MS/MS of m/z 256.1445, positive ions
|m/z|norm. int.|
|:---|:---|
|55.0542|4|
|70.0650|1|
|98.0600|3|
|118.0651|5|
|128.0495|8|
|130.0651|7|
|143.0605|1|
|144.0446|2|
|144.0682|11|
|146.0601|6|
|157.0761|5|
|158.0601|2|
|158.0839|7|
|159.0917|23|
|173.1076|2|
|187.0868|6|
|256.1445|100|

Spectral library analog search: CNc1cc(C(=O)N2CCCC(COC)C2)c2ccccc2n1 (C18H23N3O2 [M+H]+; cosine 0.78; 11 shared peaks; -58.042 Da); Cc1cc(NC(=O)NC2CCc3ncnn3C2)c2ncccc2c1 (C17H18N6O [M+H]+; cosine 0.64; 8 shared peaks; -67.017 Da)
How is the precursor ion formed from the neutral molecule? [M+H]+
Formulas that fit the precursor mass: C15H17N3O (+0.2 ppm), C7H19ClFN7 (-0.9 ppm), C7H21N5O3S (+2.8 ppm), C12H18FN3O2 (-4.2 ppm)
Molecular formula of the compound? C15H17N3O
Substructures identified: amide, benzene ring, pyridine, pyrrolidine
Putative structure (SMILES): CNc1cc(C(=O)N2CCCC2)c2ccccc2n1
Instrument: Orbitrap ID-X
Energy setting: NCE 15/20/60 merged
